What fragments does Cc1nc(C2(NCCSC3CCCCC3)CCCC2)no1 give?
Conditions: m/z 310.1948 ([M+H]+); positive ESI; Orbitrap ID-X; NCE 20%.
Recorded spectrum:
{"x": [310.1944,226.1621,143.0885,83.0853,61.0103],
 "I": [3,6,100,6,26]}
